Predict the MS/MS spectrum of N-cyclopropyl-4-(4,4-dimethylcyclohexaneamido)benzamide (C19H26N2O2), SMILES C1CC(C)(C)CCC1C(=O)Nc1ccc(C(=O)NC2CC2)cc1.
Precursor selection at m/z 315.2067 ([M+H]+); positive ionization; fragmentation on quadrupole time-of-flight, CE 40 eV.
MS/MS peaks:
m/z;I;Ion
92.0503;8;C6H6N+
111.1175;7;C8H15+
120.0449;100;C7H6NO+
CCS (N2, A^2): 191.5
